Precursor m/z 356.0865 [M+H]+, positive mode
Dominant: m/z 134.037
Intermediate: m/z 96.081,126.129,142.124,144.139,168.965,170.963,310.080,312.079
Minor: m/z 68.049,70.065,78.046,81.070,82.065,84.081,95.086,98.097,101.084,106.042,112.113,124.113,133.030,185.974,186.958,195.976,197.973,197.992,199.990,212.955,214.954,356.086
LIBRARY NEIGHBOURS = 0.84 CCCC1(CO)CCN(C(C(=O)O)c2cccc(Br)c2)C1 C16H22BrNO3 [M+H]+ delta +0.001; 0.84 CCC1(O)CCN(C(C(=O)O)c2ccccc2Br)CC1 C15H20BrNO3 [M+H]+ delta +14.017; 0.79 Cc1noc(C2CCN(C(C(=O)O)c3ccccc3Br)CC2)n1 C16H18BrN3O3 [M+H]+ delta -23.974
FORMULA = C16H22BrNO3
FRAGMENTS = 310.080 C15H21BrNO+; 168.965 C7H6Br+; 144.139 C8H18NO+; 142.124 C8H16NO+; 134.037 C8H6O2+; 126.129 C8H16N+; 112.113 C7H14N+; 96.081 C6H10N+
SMILES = CCCC1(CO)CCN(C(C(=O)O)c2ccccc2Br)C1
INSTRUMENT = Bruker timsTOF Pro 2
COLLISION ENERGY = 40 eV
CCS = 170.9
